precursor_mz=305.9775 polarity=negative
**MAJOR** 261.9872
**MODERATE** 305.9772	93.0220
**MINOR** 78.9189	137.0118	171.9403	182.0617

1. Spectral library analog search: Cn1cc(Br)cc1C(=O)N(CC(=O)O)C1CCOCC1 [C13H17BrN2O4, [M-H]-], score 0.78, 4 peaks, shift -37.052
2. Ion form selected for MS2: [M-H]-
3. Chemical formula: C13H10BrNO3
4. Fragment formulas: 261.9872 C12H9BrNO-; 93.0220 C5H3NO-; 78.9189 Br-
5. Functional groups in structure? carboxylic acid; benzene ring; pyridine; aryl bromide
6. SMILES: O=C(O)c1ccc(OCc2ccc(Br)cc2)nc1
7. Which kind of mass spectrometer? Bruker timsTOF Pro 2
8. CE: 20 eV
9. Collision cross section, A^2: 171.6
